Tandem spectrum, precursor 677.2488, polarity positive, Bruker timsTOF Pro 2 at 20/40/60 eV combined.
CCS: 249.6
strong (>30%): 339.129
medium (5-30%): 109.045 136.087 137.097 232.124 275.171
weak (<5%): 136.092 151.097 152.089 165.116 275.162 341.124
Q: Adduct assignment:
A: [2M+H]+
Q: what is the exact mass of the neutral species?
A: 338.1213
Q: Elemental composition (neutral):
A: C15H19FN4O2S
Q: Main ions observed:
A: 339.129 C15H20FN4O2S+; 136.087 C7H10N3+
Q: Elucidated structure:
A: CN(Cc1nnc(C2CC2)n1C)S(=O)(=O)Cc1ccccc1F
